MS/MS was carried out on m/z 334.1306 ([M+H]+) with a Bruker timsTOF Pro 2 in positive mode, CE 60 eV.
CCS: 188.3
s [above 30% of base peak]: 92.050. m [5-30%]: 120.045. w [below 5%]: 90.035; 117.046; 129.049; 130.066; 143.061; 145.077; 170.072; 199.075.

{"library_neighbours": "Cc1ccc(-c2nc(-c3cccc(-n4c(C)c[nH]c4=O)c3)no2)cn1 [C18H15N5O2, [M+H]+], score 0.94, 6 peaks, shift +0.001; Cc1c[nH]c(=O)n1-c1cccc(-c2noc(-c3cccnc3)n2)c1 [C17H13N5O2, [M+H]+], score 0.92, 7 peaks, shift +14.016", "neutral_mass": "333.1226", "formula": "C18H15N5O2", "fragments": "92.050 C6H6N+", "groups": "benzene ring; pyridine; imidazole", "smiles": "Cc1ncccc1-c1nc(-c2cccc(-n3c(C)c[nH]c3=O)c2)no1"}
